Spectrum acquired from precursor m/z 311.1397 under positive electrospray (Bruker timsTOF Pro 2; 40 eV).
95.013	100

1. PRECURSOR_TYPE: [M+H]+
2. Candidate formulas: C18H18N2O3 (+2.2 ppm), C12H19N6O2P (+5.5 ppm), C18H21ClF2 (+7.9 ppm); 39 CHNOPSFCl formulas within 10 ppm
3. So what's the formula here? C18H18N2O3
4. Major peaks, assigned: 95.013 C5H3O2+
5. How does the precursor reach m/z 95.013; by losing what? C13H16N2O
6. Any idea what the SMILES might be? Cc1cccc2nc(C3CCN(C(=O)c4ccoc4)CC3)oc12
